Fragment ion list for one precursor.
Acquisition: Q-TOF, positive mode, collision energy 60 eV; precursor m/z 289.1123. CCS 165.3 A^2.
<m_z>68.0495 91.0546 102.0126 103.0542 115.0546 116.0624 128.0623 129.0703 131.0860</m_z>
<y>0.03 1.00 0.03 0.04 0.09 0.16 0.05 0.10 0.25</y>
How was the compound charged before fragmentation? [M+H]+. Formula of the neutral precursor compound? C14H16N4OS. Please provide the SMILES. O=C(CN1CCCC1c1ccccc1)Nc1nncs1.
